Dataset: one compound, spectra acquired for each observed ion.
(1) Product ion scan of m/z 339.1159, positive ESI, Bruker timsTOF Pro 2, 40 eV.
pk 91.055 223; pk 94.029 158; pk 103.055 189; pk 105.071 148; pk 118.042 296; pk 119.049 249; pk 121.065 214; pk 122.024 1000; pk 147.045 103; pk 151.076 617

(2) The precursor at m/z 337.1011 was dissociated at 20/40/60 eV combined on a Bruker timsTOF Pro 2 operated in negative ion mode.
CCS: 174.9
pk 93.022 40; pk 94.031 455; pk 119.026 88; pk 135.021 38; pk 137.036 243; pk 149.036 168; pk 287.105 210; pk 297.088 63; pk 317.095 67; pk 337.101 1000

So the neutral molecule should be 338.1086 from 339.1159 as [M+H]+; 338.1084 from 337.1011 as [M-H]-.
formula	C16H16F2N2O4
fragments	from the [M+H]+ precursor, 121.065 C8H9O+; 119.049 C8H7O+; 103.055 C8H7+; 91.055 C7H7+
name	N-{2-[4-(difluoromethoxy)-3-methoxyphenyl]ethyl}-6-oxo-1,6-dihydropyridine-3-carboxamide
smiles	COc1cc(CCNC(=O)c2ccc(=O)[nH]c2)ccc1OC(F)F
